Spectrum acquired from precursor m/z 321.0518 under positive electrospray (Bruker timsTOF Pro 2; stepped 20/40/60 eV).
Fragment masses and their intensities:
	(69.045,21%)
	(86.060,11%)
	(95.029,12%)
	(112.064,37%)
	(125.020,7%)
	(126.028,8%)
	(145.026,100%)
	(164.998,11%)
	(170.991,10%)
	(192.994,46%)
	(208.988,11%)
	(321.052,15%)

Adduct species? [M+H]+
Molecular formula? C12H11F3N2O3S
Compound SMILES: Cc1noc(C)c1NS(=O)(=O)c1ccccc1C(F)(F)F
